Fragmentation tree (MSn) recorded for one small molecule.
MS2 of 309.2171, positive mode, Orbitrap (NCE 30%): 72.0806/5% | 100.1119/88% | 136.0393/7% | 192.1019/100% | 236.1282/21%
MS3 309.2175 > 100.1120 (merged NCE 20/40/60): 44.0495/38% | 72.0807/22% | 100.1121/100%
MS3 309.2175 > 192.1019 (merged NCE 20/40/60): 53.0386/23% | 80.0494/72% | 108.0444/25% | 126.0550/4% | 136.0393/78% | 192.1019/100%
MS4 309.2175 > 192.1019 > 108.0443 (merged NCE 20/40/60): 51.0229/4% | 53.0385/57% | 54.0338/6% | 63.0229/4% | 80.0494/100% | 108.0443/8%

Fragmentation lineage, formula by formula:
C17H29N2O3+ -(C11H15NO3)-> C6H14N+
C17H29N2O3+ -(C6H15NO)-> C11H14NO2+ -(C5H8O)-> C6H6NO+
ADDUCT	[M+H]+
FORMULA	C17H28N2O3
NAME	Oxybuprocaine
SMILES	CCCCOc1cc(C(=O)OCCN(CC)CC)ccc1N
